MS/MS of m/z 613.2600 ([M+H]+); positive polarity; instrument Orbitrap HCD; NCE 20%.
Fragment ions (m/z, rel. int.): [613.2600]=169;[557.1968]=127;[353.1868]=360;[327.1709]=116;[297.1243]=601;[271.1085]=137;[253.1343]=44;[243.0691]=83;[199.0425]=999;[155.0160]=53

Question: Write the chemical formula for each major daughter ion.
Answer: 353.1868 C21H25N2O3+, 297.1243 C17H17N2O3+, 199.0425 C9H11O3S+
Question: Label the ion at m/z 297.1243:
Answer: C17H17N2O3+
Question: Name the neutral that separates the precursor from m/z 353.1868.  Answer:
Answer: C11H16O5S
Question: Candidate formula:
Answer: C32H40N2O8S
Question: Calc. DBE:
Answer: 14
Question: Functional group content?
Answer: carbamate; benzene ring; pyridine
Question: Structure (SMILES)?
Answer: Cc1ccc(S(=O)(=O)OCCOCCOCCOc2ccc(C=Cc3ccc(N(C)C(=O)OC(C)(C)C)cc3)cn2)cc1
